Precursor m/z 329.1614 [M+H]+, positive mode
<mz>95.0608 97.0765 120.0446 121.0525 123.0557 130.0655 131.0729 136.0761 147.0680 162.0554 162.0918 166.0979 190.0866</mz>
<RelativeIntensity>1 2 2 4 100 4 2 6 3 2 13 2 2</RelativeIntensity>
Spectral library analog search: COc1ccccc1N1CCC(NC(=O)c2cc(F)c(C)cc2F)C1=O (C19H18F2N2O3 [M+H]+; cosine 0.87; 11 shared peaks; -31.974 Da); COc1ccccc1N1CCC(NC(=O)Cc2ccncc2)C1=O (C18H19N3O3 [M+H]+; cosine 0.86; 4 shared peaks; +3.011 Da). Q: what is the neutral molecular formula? C17H20N4O3. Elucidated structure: COc1ccccc1N1CCC(NC(=O)c2c(C)cnn2C)C1=O. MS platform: Bruker timsTOF Pro 2. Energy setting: 40 eV. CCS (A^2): 179.4.
